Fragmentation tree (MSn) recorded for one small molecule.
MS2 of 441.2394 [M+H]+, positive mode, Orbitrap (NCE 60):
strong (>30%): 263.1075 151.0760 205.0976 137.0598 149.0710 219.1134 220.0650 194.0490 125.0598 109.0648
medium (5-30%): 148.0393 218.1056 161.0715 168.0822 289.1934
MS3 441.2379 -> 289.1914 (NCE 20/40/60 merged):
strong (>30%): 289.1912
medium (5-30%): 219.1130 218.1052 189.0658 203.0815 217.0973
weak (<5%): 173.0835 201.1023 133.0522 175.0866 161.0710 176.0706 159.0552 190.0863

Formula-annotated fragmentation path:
C25H33N2O5+ -(C8H8O3)-> C17H25N2O2+
- Write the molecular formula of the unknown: C25H32N2O5
- Suggested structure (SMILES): COc1cccc(OCC(=O)Nc2ccc3c(c2)N(CCC(C)C)C(=O)C(C)(C)CO3)c1
